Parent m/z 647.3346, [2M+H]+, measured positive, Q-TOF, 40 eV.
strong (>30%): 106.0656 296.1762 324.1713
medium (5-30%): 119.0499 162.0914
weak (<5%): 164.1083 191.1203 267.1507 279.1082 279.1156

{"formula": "C19H21N3O2", "smiles": "c1cccc2c1CN(Cc1cccc(C(=O)N(C)C)c1)CC(=O)N2"}
